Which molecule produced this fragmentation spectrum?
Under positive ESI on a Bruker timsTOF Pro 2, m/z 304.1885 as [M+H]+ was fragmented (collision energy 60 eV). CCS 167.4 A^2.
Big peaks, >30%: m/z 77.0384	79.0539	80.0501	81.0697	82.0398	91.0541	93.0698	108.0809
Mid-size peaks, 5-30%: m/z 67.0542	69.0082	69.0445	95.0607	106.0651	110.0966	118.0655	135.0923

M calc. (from [M+H]+): 304.1885 - 1.0073 = 303.1812 Da
15 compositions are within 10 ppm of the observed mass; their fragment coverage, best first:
C14H21N7O +1.5 ppm, 100%
C11H22FN7O2 -2.2 ppm, 98%
C12H26N5O2P -3.9 ppm, 98%
C11H25N7OS -9.6 ppm, 98%
Result: C14H21N7O (+1.5 ppm, RDBE 8). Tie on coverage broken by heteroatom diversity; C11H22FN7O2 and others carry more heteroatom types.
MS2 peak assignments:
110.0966 C7H12N+, loss of C7H10N6O
108.0809 C7H10N+, loss of C7H12N6O
93.0698 C7H9+, loss of C7H13N7O
91.0541 C7H7+, loss of C7H15N7O
81.0697 C6H9+, loss of C8H13N7O
79.0539 C6H7+, loss of C8H15N7O
69.0082 C2HN2O+, loss of C12H21N5
Candidate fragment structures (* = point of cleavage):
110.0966 *N1CC2CCCC2(*)C1
108.0809 *N1CC2CCCC2(*)C1
69.0082 *c1noc(*)n1
Match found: C14H21N7O / CC(C)c1noc(C23CCCC2CN(c2nnnn2C)C3)n1
